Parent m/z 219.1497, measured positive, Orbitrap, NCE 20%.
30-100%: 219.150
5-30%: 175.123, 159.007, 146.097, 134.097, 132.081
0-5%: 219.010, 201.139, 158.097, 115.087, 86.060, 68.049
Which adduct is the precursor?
[M+H]+
Possible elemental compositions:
C13H18N2O (+2.3 ppm), C10H19FN2O2 (-2.9 ppm)
What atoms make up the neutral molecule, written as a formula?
C13H18N2O
Main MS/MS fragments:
201.139 C13H17N2+, 175.123 C11H15N2+, 146.097 C10H12N+, 134.097 C9H12N+, 132.081 C9H10N+, 86.060 C4H8NO+, 68.049 C4H6N+
Which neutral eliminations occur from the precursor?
H2O (water) to 201.139
Groups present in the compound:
alcohol, secondary amine, tertiary amine, benzene ring, pyrrolidine
Best-matching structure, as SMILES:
OC1CNCC1N1CCc2ccccc2C1
